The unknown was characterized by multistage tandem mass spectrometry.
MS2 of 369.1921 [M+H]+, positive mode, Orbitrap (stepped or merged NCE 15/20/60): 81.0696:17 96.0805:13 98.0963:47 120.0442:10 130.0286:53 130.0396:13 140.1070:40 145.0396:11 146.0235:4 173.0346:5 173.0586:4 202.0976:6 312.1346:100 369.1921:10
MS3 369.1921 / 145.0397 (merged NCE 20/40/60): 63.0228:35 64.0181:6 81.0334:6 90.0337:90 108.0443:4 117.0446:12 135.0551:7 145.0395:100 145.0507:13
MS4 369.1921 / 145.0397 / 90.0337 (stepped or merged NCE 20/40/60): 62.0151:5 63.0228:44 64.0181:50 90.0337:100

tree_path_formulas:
C20H25N4O3+, minus C12H20N2O2 gives C8H5N2O+, minus C2HNO gives C6H4N+
Which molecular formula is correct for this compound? C20H24N4O3
Proposed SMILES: CC(=O)NC(c1nc(-c2ccc(C(=O)NC3CC3)cc2)no1)C1CCCC1
Identified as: 4-{5-[cyclopentyl(acetamido)methyl]-1,2,4-oxadiazol-3-yl}-N-cyclopropylbenzamide
